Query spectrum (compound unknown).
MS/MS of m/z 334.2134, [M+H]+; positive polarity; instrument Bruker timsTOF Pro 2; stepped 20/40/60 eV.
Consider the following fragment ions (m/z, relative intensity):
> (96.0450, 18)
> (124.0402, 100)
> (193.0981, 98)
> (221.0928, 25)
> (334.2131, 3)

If [M+H]+ is correct, the neutral compound is 334.2134 - 1.0073 = 333.2061 Da.
Got 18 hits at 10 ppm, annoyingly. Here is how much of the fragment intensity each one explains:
C11H27N9OS +0.6 ppm, 100%
C15H28FN3O4 -0.8 ppm, 100%
C18H27N3O3 +2.6 ppm, 100%
C13H28ClN7O +5.2 ppm, 100%
C12H28N7O2P +5.7 ppm, 59%
Parsimony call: C18H27N3O3 (+2.6 ppm, RDBE 7) beats C11H27N9OS, which covers the fragments equally but needs more heteroatom kinds.
Fragment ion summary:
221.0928 C11H13N2O3+, loss of C7H15N
193.0981 C10H13N2O2+, loss of C8H15NO
124.0402 C6H6NO2+, loss of C12H22N2O
96.0450 C5H6NO+, loss of C13H22N2O2
Fragment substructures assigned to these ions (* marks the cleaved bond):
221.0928 *C(=O)C1CCCN1C(=O)c1coc(CC)n1
193.0981 *C1CCCN1C(=O)c1coc(CC)n1
124.0402 *C(=O)c1coc(CC)n1
96.0450 *c1coc(CC)n1
Matched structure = N-(cyclohexylmethyl)-1-(2-ethyl-1,3-oxazole-4-carbonyl)pyrrolidine-2-carboxamide, C18H27N3O3, CCc1nc(C(=O)N2CCCC2C(=O)NCC2CCCCC2)co1
Stereo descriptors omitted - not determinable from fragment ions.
